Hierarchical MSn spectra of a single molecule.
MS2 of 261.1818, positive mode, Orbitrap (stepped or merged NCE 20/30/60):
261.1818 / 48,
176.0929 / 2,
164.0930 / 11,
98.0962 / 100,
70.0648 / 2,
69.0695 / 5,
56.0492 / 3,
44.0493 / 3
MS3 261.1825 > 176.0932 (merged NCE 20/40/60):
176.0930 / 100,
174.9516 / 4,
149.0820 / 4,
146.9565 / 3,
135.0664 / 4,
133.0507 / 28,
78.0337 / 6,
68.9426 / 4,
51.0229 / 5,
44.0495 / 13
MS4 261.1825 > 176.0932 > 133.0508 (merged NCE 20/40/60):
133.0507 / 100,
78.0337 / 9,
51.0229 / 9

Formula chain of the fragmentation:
C13H21N6+ -(C5H11N)-> C8H10N5+ -(C2H5N)-> C6H5N4+
Q: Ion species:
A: [M+H]+
Q: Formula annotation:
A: C13H20N6
Q: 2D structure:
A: CN(CC1CCNCC1)c1ncnc2c1cnn2C
